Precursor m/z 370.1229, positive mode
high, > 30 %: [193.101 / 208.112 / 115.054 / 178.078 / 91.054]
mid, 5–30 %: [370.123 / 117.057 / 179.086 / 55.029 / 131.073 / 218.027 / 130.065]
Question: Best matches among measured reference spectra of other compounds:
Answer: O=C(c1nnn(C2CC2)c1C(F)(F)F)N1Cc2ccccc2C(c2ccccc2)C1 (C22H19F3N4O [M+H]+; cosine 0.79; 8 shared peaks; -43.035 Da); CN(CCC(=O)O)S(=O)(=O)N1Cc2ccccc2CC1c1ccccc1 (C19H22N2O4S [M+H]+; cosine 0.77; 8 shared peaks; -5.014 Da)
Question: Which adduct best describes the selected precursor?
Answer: [M+H]+
Question: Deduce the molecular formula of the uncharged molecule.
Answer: C19H19N3O3S
Question: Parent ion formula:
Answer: C19H20N3O3S+
Question: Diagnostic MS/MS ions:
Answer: 91.054 = benzyl/tropylium
Question: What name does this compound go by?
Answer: 5-methyl-4-[(4-phenyl-1,2,3,4-tetrahydroisoquinolin-2-yl)sulfonyl]-1,2-oxazol-3-amine
Question: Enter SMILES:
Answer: Cc1onc(N)c1S(=O)(=O)N1Cc2ccccc2C(c2ccccc2)C1
Question: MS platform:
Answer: Orbitrap ID-X
Question: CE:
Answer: stepped or merged NCE 20/30/60
